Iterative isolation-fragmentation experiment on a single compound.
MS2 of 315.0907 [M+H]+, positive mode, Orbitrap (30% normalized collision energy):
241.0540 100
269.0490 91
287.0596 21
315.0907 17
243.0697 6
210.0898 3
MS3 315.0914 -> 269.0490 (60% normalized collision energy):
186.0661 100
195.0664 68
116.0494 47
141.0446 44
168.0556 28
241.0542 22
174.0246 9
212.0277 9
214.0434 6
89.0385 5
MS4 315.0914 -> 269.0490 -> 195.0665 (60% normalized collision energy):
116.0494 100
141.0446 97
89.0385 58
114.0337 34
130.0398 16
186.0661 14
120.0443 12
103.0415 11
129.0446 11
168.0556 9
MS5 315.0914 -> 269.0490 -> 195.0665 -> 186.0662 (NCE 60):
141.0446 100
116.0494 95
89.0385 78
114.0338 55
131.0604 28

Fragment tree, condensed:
C15H15N4O2S+ -(C2H6O)-> C13H9N4OS+ -(C2H2OS)-> C11H7N4+
formula: C15H14N4O2S
smiles: CCOC(=O)CSc1ncnc2c1cnn2-c1ccccc1
name: ethyl 2-({1-phenyl-1H-pyrazolo[3,4-d]pyrimidin-4-yl}sulfanyl)acetate
